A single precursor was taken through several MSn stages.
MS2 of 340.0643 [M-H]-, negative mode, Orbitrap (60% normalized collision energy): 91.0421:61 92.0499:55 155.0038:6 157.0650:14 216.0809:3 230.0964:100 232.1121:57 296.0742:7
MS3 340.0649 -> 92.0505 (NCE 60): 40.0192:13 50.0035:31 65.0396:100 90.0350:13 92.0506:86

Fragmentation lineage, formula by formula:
C18H14NO4S- -(C12H8O4S)-> C6H6N-
Formula	C18H15NO4S
Smiles	Cc1ccc(S(=O)(=O)Nc2ccccc2C(=O)O)c2ccccc12
